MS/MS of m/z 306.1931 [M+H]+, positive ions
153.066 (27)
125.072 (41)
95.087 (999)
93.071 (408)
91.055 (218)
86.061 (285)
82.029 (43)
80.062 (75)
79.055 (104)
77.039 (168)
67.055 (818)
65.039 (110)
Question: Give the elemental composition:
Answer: C15H23N5O2
Question: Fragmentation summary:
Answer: 95.087 C7H11+; 93.071 C7H9+; 91.055 C7H7+; 86.061 C4H8NO+; 79.055 C6H7+; 77.039 C6H5+; 67.055 C5H7+; 65.039 C5H5+
Question: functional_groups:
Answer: amide
Question: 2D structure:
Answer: CN(C)C(=O)Cn1cc(C(=O)N(C)C(C2CC2)C2CC2)nn1
Question: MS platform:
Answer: Bruker timsTOF Pro 2
Question: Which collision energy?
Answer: 40 eV
Question: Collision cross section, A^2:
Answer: 173.9
